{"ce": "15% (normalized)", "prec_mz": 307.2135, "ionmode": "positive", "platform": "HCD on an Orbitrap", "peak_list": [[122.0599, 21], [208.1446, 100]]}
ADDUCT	[M+H]+
FORMULA	C16H26N4O2
FRAGMENTS	208.1446 C11H18N3O+, 122.0599 C7H8NO+
GROUPS	methoxy, tertiary amine, urea, pyridine, piperazine
NAME	N-TERT-BUTYL-4-[(6-METHOXYPYRIDIN-3-YL)METHYL]PIPERAZINE-1-CARBOXAMIDE
SMILES	COc1ccc(CN2CCN(C(=O)NC(C)(C)C)CC2)cn1
